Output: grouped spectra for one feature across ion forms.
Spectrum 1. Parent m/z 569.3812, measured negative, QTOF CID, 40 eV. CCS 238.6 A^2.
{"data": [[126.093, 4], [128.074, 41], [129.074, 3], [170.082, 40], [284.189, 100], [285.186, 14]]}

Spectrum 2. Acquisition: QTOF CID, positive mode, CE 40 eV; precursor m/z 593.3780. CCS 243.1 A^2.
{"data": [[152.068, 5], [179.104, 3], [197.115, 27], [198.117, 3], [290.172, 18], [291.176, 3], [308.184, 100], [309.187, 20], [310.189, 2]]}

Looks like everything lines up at 285.1942 from 569.3812 as [2M-H]-; 285.1944 from 593.3780 as [2M+Na]+ neutral.
Elemental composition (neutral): C15H27NO4
Which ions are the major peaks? from the [2M-H]- precursor, 128.074 C6H10NO2-
Structure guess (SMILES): OC(=O)C1CCCCN1C(=O)CC(O)(CCC)CCC
